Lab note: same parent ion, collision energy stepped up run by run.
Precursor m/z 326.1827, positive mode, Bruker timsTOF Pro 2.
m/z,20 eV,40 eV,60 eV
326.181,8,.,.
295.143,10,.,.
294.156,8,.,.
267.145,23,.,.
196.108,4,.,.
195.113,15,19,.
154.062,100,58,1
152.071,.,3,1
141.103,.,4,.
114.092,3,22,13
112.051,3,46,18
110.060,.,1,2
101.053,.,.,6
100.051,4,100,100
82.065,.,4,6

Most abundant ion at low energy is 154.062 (C6H8N3O2+); at high energy it is 100.051 (C3H6N3O+).
Adduct	[M+H]+
Fragments	267.145 C12H19N4O3+, 195.113 C10H15N2O2+, 154.062 C6H8N3O2+, 114.092 C6H12NO+, 112.051 C4H6N3O+, 100.051 C3H6N3O+
Formula	C14H23N5O4
Smiles	CNC(=O)C1(COC)CCCN1C(=O)CCn1ncn(C)c1=O
